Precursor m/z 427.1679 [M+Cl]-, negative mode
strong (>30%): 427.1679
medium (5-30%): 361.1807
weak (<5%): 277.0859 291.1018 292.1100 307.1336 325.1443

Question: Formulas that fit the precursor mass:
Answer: C20H37ClOS2 (+2.7 ppm), C17H33Cl2F3N2 (+3.1 ppm), C22H29FO5 (-3.6 ppm), C16H27F3N6S (+3.8 ppm), C15H29ClF4N4O (+4.8 ppm); 42 CHNOPSFCl formulas within 5 ppm
Question: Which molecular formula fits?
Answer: C22H29FO5
Question: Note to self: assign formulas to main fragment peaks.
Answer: 361.1807 C21H26FO4-; 292.1100 C19H16O3-
Question: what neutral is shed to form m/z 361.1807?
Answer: CH3ClO
Question: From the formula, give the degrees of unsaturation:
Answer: 8
Question: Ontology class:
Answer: Lipids and lipid-like molecules > Steroids and steroid derivatives > Hydroxysteroids
Question: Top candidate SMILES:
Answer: CC1CC2C3CCC4=CC(=O)C=CC4(C)C3(F)C(O)CC2(C)C1(O)C(=O)CO
Question: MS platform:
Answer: Orbitrap ID-X, MSn scans merged into one pseudo-MS2
Question: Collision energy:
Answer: merged NCE 20/30/40/60
